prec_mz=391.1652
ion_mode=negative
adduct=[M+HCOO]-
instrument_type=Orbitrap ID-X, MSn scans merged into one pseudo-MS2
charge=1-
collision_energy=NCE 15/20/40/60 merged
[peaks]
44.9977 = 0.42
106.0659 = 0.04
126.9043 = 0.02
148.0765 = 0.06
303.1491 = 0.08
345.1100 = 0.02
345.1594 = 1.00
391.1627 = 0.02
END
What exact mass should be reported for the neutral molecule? 346.1681
Which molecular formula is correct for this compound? C22H22N2O2
Name: PLpro inhibitor
Structure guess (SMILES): CC(=O)Nc1ccc(C)c(C(=O)NC(C)c2cccc3ccccc23)c1
